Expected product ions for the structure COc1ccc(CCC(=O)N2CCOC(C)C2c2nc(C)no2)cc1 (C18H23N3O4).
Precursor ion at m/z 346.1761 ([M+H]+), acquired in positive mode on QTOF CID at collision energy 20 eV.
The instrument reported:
• 184.1090; 1.00
• 100.0768; 0.77
• 121.0656; 0.65
• 262.1454; 0.09
• 346.1773; 0.07
CCS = 171.5
